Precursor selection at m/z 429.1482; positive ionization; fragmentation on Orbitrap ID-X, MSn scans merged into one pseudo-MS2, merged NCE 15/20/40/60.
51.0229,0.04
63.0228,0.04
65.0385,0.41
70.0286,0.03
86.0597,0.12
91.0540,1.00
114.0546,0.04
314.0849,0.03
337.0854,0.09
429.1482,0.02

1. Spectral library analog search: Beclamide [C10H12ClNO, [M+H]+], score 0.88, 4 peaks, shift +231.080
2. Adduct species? [M+H]+
3. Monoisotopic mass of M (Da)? 428.1406
4. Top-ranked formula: C22H24N2O5S
5. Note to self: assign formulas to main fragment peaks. 337.0854 C15H17N2O5S+, 114.0546 C5H8NO2+, 91.0540 C7H7+, 86.0597 C4H8NO+, 70.0286 C3H4NO+, 51.0229 C4H3+
6. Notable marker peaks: 91.0540 = benzyl/tropylium
7. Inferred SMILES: S1(=O)(=O)c2ccccc2C(OCc2ccccc2)=C(C(=O)N2CCOCC2)N1CC
8. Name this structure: benzyl 2-ethyl-3-(4-morpholinylcarbonyl)-1,1-dioxido-2H-1,2-benzothiazin-4-yl ether
